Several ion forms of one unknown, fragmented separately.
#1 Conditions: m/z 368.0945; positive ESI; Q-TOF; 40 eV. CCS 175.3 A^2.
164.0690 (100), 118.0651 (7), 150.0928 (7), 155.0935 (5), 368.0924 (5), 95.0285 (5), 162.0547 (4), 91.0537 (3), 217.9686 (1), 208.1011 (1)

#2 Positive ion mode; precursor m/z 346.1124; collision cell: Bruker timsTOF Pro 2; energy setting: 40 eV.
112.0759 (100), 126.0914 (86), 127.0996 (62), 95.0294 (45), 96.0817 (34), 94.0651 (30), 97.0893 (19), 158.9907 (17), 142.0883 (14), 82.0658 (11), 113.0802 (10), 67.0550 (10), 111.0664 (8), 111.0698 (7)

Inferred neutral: 345.1053 from 368.0945 as [M+Na]+, 345.1051 from 346.1124 as [M+H]+
FORMULA: C15H20FNO5S
FRAGMENTS: from the [M+H]+ precursor, 127.0996 C7H13NO+; 126.0914 C7H12NO+; 112.0759 C6H10NO+; 96.0817 C6H10N+; 95.0294 C6H4F+
SMILES: S(=O)(=O)(c1cccc(F)c1)N1CCCCC1(COC)C(=O)OC
